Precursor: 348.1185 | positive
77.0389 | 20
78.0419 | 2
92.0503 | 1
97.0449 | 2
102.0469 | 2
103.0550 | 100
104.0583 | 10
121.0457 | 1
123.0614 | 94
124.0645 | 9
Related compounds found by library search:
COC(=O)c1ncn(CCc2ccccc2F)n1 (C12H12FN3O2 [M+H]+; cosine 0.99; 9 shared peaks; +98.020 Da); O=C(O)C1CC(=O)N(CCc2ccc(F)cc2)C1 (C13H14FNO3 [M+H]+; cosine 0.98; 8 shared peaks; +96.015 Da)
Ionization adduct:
[M+H]+
So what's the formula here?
C17H18FN3O2S
Which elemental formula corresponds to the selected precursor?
C17H19FN3O2S+
Class-specific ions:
77.0389 = phenyl
Inferred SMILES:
CN(CCc1ccc(F)cc1)CC1=Nc2ccccc2S(=O)(=O)N1
Instrument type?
Bruker timsTOF Pro 2
CE:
60 eV
CCS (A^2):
177.1
